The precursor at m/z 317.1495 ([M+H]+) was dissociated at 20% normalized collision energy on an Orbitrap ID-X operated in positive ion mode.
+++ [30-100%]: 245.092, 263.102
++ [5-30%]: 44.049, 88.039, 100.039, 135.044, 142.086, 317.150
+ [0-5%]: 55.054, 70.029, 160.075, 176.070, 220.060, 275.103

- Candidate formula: C17H20N2O4
- Translate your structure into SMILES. COc1ccccc1-c1cc(C(=O)N2CCOCCC2C)no1
